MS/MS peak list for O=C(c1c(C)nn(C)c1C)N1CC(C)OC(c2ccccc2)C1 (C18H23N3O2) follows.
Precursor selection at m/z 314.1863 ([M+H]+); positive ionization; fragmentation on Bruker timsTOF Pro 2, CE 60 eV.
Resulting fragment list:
Large (>30%) | 137.0720 [C7H9N2O+], 103.0550 [C8H7+]
Medium (5-30%) | 77.0391 [C6H5+], 122.0483 [C6H6N2O+], 109.0767 [C6H9N2+], 79.0545 [C6H7+], 128.0499 [C9H6N+], 91.0552 [C7H7+], 68.0501 [C4H6N+], 96.0446 [C5H6NO+], 80.0503 [C5H6N+]
Small (<5%) | 81.0572 [C5H7N+], 82.0651 [C5H8N+], 94.0528 [C5H6N2+], 84.0451 [C4H6NO+], 65.0388 [C5H5+], 111.0919 [C6H11N2+]
Ion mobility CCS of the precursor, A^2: 183.2
